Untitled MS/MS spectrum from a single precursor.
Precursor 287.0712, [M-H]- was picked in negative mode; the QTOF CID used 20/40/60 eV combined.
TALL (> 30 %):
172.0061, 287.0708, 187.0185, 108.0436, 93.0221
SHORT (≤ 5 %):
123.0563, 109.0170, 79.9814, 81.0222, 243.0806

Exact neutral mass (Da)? 288.0780. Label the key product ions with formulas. 187.0185 C6H7N2O3S-; 172.0061 C6H6NO3S-; 108.0436 C6H6NO-; 93.0221 C5H3NO-. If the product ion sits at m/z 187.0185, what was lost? C5H8O2. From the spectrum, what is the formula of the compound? C11H16N2O5S. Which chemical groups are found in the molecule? carboxylic acid, methoxy, sulfonamide, pyridine. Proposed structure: c1ncc(S(=O)(=O)NC(C(=O)O)C(C)C)cc1OC. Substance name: (2S)-2-(5-methoxypyridine-3-sulfonamido)-3-methylbutanoic acid.
